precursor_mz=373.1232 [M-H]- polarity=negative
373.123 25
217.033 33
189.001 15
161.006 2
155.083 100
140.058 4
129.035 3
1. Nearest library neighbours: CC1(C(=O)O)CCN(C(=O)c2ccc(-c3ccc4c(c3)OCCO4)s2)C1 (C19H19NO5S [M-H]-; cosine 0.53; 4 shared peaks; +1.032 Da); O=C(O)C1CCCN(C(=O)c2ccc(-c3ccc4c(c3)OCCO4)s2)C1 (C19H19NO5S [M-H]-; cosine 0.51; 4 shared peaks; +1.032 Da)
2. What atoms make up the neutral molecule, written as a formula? C19H22N2O4S
3. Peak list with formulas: 217.033 C12H9O2S-, 189.001 C10H5O2S-, 155.083 C7H11N2O2-, 140.058 C6H8N2O2-
4. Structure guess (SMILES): CCCNC(=O)C(C)NC(=O)c1ccc(-c2ccc3c(c2)OCCO3)s1
5. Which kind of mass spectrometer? Bruker timsTOF Pro 2
6. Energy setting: stepped 20/40/60 eV
7. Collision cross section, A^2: 201.1
